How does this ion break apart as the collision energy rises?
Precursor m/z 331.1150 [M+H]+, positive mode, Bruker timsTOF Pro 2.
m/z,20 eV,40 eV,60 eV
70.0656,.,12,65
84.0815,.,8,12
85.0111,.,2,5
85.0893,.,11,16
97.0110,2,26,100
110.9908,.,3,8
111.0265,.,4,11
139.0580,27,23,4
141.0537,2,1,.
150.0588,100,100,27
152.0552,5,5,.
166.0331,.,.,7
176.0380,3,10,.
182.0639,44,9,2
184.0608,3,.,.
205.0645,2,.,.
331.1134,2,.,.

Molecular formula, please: C14H22N2O3S2. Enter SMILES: CC1CN(C(=O)NCC(C)(C)c2cccs2)CCS1(=O)=O.
